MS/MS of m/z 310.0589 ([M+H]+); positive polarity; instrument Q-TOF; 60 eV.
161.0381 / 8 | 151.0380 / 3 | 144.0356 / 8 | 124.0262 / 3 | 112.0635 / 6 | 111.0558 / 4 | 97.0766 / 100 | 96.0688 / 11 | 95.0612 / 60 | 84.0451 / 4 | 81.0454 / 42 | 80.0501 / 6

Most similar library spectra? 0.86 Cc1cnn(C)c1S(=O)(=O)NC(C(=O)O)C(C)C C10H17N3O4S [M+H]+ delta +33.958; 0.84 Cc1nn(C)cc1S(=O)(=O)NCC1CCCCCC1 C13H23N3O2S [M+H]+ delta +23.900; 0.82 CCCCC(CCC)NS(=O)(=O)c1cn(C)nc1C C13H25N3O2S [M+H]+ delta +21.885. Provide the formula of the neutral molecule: C9H10F3N5O2S. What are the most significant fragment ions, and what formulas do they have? 161.0381 C5H9N2O2S+, 97.0766 C5H9N2+. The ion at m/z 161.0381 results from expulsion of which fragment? C4H2F3N3. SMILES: Cc1cnn(C)c1S(=O)(=O)Nc1c[nH]nc1C(F)(F)F.
